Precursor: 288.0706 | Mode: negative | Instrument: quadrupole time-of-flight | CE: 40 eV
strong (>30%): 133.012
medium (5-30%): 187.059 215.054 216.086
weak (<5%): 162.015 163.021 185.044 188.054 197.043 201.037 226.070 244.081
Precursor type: [M-H]-
neutral_monoisotopic_mass: 289.0773
Formulas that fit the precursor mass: C12H16FNO4S (-1.8 ppm), C15H15NO3S (+2.1 ppm), C12H14ClF2N3O (-5.1 ppm), C9H16N5O2PS (+5.7 ppm); 36 CHNOPSFCl formulas within 10 ppm
Formula: C15H15NO3S
Note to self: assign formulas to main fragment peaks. 244.081 C14H14NOS-, 216.086 C13H14NS-, 215.054 C13H11OS-, 133.012 C8H5S-
Parent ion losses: CO2 (carbon dioxide) to 244.081
Library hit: 1-(1-benzothiophene-3-carbonyl)piperidine-4-carboxylic acid
Which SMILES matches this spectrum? C(=O)(c1csc2ccccc12)N1CCC(C(=O)O)CC1
